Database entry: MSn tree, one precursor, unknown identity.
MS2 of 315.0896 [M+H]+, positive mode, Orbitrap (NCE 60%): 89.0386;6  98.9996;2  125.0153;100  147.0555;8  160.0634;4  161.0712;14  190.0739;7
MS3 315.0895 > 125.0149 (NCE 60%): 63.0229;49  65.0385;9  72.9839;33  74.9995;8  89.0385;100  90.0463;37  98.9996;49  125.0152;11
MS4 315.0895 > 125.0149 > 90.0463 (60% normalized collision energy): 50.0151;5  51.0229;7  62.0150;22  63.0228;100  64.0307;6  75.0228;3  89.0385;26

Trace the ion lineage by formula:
C17H16ClN2O2+ -(C10H10N2O2)-> C7H6Cl+ -(Cl)-> C7H6+
FORMULA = C17H15ClN2O2
NAME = 2-[(3-chlorobenzyl)oxy]-6-methoxy-8-quinolinylamine
SMILES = COc1cc(N)c2nc(OCc3cccc(Cl)c3)ccc2c1
